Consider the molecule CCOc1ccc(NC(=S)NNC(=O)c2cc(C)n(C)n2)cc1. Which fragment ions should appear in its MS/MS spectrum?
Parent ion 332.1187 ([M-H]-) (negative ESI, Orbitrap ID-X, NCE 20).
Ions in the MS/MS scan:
332.116	14	C15H18N5O2S-
298.130	100
269.091	36
195.034	4	C7H7N4OS-
193.043	3	C9H9N2OS-
161.071	4
153.077	88	C6H9N4O-
135.067	2	C6H7N4-
